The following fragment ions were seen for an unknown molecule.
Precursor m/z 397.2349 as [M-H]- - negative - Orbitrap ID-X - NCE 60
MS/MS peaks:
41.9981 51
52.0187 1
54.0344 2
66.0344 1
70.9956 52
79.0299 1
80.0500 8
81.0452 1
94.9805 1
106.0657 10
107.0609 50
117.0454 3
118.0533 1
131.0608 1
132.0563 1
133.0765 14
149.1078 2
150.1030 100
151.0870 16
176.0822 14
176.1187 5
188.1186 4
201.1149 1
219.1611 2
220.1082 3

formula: C21H30N6O2
smiles: Cc1cc(N2CCN(C(=O)c3n[nH]c4c3CC(C)OC4C)CC2)nc(C(C)C)n1
